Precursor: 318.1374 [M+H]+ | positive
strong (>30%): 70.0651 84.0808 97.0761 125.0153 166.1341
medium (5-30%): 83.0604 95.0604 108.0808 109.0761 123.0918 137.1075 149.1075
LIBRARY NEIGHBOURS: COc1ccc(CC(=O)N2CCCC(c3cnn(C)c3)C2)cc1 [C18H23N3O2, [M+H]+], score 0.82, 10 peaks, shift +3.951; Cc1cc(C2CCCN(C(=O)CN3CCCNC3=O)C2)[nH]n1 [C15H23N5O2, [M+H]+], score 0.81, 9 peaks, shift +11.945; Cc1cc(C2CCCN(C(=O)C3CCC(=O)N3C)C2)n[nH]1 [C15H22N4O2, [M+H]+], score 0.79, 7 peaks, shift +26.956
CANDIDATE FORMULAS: C13H21FN3O3P (-1.0 ppm), C17H20ClN3O (+2.0 ppm), C15H25ClNO2P (-3.2 ppm), C15H16FN5O2 (+4.2 ppm); 21 CHNOPSFCl formulas within 5 ppm
FORMULA: C17H20ClN3O
RDBE: 9
GROUPS: amide; benzene ring; piperidine; imidazole; aryl chloride
SMILES: c1ccc(CC(=O)N2CCCC(c3cncn3C)C2)c(Cl)c1
INSTRUMENT: Orbitrap ID-X
COLLISION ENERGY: NCE 60%
